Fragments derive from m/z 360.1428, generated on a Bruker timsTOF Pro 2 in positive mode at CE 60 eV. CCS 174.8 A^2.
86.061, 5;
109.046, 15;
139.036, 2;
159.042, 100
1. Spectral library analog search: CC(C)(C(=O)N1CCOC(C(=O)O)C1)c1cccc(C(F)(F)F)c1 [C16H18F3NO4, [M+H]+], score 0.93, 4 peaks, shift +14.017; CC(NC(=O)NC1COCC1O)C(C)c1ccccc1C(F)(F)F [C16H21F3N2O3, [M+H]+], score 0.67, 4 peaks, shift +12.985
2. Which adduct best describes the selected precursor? [M+H]+
3. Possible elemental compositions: C9H23Cl2N9O2 (+1.0 ppm), C14H28Cl2FN3S (-2.7 ppm), C12H26NO9P (+2.8 ppm), C17H20F3NO4 (+3.0 ppm), C12H21ClF3N5O2 (+5.4 ppm); 71 CHNOPSFCl formulas within 10 ppm
4. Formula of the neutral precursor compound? C17H20F3NO4
5. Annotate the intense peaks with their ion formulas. 159.042 C8H6F3+, 86.061 C4H8NO+
6. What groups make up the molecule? carboxylic acid, amide, benzene ring, morpholine, trifluoromethyl
7. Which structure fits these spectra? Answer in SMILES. CC(Cc1cccc(C(F)(F)F)c1)C(=O)N1CCOC(CC(=O)O)C1
